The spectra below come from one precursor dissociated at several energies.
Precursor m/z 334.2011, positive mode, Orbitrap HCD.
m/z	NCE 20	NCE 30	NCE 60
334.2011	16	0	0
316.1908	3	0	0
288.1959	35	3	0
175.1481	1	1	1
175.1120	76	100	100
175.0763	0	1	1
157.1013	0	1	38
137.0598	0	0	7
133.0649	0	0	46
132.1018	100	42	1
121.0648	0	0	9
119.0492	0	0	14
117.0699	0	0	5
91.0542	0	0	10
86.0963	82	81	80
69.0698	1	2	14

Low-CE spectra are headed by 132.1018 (C6H14NO2+); high-CE spectra are headed by 175.1120 (C12H15O+).
Q: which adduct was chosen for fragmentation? [M+H]+
Fragmentation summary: 288.1959 C18H26NO2+, 175.1120 C12H15O+, 157.1013 C12H13+, 133.0649 C9H9O+, 132.1018 C6H14NO2+, 119.0492 C8H7O+, 86.0963 C5H12N+, 69.0698 C5H9+
Neutral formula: C19H27NO4
Compound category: Organic acids and derivatives / Carboxylic acids and derivatives
Elucidated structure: CCC(C)C(NC(=O)Cc1ccc2c(c1)CCC(C)(C)O2)C(=O)O
